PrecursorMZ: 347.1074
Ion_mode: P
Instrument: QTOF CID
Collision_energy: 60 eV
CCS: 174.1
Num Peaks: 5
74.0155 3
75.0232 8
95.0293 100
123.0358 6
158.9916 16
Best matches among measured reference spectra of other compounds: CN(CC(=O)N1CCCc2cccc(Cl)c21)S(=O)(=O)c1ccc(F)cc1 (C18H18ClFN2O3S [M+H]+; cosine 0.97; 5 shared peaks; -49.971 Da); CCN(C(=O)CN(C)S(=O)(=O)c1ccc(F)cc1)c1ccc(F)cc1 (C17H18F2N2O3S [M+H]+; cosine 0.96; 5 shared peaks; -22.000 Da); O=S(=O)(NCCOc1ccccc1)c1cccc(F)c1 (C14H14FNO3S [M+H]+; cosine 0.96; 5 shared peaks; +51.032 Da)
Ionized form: [M+H]+
Formulas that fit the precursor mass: C14H19FN2O5S (+0.7 ppm), C9H20ClFN6O3S (+3.2 ppm), C15H20FO6P (+5.7 ppm), C12H25Cl2N2O3P (+6.2 ppm), C23H13F3 (+9.2 ppm); 93 CHNOPSFCl formulas within 10 ppm
What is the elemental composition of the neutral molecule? C14H19FN2O5S
Peak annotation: 158.9916 C6H4FO2S+; 95.0293 C6H4F+; 75.0232 C6H3+
Please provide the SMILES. COC(=O)C(C)(C)NC(=O)CCNS(=O)(=O)c1ccc(F)cc1
